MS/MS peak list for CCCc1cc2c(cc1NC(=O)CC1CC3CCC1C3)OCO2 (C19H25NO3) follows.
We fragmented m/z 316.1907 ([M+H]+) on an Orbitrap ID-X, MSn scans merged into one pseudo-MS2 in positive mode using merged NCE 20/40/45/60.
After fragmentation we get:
TALL: 150.091 [C9H12NO+], 316.191 [C19H26NO3+]
MEDIUM: 67.054 [C5H7+], 80.049, 93.057 [C6H7N+], 109.101 [C8H13+], 122.060 [C7H8NO+], 180.102 [C10H14NO2+]
